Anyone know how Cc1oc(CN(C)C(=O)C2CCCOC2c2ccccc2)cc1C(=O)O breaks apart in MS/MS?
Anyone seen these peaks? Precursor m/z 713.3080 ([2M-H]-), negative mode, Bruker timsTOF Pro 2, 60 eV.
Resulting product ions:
# abundant (over 30%)
124.0766 [C7H10NO-]	258.1134 [C15H16NO3-]	312.1611 [C19H22NO3-]
# less abundant (5 to 30%)
93.0355 [C6H5O-]	218.1188 [C13H16NO2-]	228.1021 [C14H14NO2-]	356.1520 [C20H22NO5-]
